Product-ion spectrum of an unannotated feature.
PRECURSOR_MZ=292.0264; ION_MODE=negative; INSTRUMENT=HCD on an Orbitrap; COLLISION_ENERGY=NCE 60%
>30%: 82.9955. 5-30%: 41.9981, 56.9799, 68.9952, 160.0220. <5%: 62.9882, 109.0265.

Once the [M-H]- adduct is accounted for, M = 292.0264 + 1.0073 = 293.0337 Da.
Candidate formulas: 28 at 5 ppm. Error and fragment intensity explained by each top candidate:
C11H10F3NO3S +1.1 ppm, 100%
C9H7N7O3S +1.9 ppm, 92%
C8H11F4NO4S -2.8 ppm, 100%
C6H11ClF3N5OS +4.0 ppm, 100%
Coverage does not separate C11H10F3NO3S from C8H11F4NO4S; the formula is C11H10F3NO3S (+1.1 ppm, RDBE 6).
Fragment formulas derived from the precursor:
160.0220 C6H4F2NO2-, loss of C5H5FOS
109.0265 C4H4F3-, loss of C7H5NO3S
68.9952 CF3-, loss of C10H9NO3S
41.9981 CNO-, loss of C10H9F3O2S; cyanate
Cleaved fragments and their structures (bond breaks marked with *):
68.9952 *C(F)(F)F
Best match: O=C(c1cccs1)N1CCC(C(=O)O)(C(F)(F)F)C1 [C11H10F3NO3S]
